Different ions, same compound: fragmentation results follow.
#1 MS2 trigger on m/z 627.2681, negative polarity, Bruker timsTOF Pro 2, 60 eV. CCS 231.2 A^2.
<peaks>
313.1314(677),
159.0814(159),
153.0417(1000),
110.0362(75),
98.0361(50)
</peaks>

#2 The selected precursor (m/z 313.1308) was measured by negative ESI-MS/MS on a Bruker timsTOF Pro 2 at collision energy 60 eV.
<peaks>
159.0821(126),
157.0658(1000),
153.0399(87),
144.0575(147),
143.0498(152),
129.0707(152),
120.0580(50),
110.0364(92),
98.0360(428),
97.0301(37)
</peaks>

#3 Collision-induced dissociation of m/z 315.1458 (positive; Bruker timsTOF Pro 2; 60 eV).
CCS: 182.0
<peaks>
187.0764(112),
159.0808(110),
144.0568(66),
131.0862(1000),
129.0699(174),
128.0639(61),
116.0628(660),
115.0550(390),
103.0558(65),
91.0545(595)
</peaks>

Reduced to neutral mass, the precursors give 314.1377 from 627.2681 as [2M-H]-; 314.1381 from 313.1308 as [M-H]-; 314.1385 from 315.1458 as [M+H]+.
- Deduce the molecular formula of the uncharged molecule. C16H18N4O3
- Which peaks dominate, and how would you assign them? from the [M+H]+ precursor, 187.0764 C12H11O2+; 131.0862 C10H11+; 129.0699 C10H9+; 116.0628 C9H8+; 115.0550 C9H7+
- Propose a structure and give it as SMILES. C(CNC(=O)c1oc2c(C)ccc(C)c2c1C)c1n[nH]c(=O)[nH]1
